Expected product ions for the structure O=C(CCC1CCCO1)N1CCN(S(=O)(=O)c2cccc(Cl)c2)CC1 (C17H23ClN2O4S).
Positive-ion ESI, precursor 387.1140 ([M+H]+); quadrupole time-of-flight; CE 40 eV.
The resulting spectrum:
77.039	3	C6H5+
79.055	23	C6H7+
81.034	6	C5H5O+
81.070	65	C6H9+
83.050	3	C5H7O+
85.029	67	C4H5O2+
85.066	4	C5H9O+
85.077	15	C4H9N2+
86.084	17	C4H10N2+
97.066	3	C6H9O+
109.066	30	C7H9O+
111.000	3
127.076	100	C7H11O2+
174.962	4	C6H4ClO2S+
261.046	48	C10H14ClN2O2S+
